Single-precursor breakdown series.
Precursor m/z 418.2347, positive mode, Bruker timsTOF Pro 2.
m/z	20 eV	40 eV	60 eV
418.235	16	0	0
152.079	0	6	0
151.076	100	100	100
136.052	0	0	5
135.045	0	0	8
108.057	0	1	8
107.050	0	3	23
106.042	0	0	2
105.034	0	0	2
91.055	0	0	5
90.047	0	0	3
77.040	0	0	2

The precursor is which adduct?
[M+H]+
Which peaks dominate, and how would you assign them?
151.076 C9H11O2+; 107.050 C7H7O+
State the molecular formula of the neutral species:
C22H31N3O5
What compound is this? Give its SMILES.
COc1ccc(CN2CCC(OC)(c3nc(C4CCOCC4)no3)CC2)cc1OC
